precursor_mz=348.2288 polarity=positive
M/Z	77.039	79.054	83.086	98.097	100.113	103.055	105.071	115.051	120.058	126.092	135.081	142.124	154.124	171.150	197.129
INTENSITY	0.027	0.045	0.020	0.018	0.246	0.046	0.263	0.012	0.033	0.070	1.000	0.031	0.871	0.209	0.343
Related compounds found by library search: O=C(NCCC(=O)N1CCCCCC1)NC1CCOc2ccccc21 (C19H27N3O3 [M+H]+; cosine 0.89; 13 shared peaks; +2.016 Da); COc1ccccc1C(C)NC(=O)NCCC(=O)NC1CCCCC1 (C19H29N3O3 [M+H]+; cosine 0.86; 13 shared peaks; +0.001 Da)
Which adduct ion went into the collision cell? [M+H]+
Determine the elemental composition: C19H29N3O3
Determine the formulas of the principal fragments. 197.129 C10H17N2O2+, 154.124 C9H16NO+, 135.081 C9H11O+, 105.071 C8H9+, 100.113 C6H14N+
Key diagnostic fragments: 77.039 = phenyl
Structure, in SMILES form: N1(C(=O)CCNC(=O)NC(C)c2ccccc2OC)CCCCCC1
Which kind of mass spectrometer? Bruker timsTOF Pro 2
Which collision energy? 40 eV
CCS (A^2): 187.8
